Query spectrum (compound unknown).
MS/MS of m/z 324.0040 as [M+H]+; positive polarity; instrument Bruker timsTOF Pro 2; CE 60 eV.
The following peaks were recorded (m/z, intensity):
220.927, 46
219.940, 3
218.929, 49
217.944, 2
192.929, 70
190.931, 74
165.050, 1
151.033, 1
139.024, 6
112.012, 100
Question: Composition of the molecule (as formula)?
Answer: C11H12BrF2NO3
Question: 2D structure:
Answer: CC(O)C(CO)NC(=O)c1cc(F)cc(Br)c1F
